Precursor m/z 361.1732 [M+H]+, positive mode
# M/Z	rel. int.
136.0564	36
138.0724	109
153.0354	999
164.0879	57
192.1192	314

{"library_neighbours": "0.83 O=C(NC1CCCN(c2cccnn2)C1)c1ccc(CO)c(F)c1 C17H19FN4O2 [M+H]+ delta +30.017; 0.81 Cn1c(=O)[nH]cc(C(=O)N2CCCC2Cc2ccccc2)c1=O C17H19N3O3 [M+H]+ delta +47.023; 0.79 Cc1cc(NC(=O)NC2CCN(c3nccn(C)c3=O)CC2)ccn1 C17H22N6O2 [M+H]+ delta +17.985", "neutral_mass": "360.1649", "candidate_formulas": "C18H27F2O3P (-1.8 ppm), C20H22F2N2O2 (+2.7 ppm), C13H30FN2O4PS (+3.1 ppm), C16H29N2O3PS (+6.3 ppm); 69 CHNOPSFCl formulas within 10 ppm", "formula": "C20H22F2N2O2", "groups": "amide; methoxy; aniline nitrogen; benzene ring; piperidine; aryl fluoride", "smiles": "COc1ccc(C(=O)NC2CCN(c3cc(C)ccc3F)CC2)c(F)c1", "name": "2-fluoro-N-[1-(2-fluoro-5-methylphenyl)piperidin-4-yl]-4-methoxybenzamide", "instrument": "Bruker timsTOF Pro 2", "collision_energy": "40 eV", "ccs": "185.5"}
